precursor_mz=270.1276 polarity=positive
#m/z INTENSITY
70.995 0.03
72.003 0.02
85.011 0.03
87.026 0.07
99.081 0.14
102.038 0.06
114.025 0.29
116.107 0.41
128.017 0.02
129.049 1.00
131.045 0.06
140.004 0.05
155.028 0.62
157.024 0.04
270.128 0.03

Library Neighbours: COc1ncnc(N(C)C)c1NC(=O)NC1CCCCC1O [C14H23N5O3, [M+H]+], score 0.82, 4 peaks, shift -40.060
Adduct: [M+H]+
Formula: C12H19N3O2S
Precursor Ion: C12H20N3O2S+
Fragments: 155.028 C6H7N2OS+, 129.049 C5H9N2S+, 116.107 C6H14NO+, 114.025 C4H6N2S+, 99.081 C6H11O+
Groups: urea, thiazole
Name: 3-(4-ethyl-1,3-thiazol-2-yl)-1-[1-(oxolan-2-yl)ethyl]urea
Smiles: C1CCC(C(C)NC(=O)Nc2nc(CC)cs2)O1
Instrument: Bruker timsTOF Pro 2
Collision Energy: 20/40/60 eV combined
Ccs: 158.5
